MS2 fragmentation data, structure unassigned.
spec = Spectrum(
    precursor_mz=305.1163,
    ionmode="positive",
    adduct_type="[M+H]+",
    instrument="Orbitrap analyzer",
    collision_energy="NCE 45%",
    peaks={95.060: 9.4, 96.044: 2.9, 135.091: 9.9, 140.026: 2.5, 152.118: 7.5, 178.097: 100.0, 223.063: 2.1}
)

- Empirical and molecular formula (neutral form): C15H17ClN4O
- Structure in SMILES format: Cc1cnn(CC2CN(C(=O)Nc3ccccc3Cl)C2)c1
